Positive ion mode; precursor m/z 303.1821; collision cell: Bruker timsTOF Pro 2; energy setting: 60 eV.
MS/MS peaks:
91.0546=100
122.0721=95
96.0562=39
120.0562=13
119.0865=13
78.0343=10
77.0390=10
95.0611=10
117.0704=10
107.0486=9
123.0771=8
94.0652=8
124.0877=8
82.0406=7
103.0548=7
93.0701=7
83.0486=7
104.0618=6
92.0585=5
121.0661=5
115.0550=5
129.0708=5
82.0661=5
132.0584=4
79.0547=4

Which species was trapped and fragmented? [M+H]+. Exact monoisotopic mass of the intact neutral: 302.1743. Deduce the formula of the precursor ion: C16H23N4O2+. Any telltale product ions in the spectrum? 77.0390 = phenyl. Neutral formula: C16H22N4O2. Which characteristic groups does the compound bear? alcohol; secondary amine; benzene ring. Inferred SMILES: Cc1cccc(OCC(O)CNC2CCc3ncnn3C2)c1.
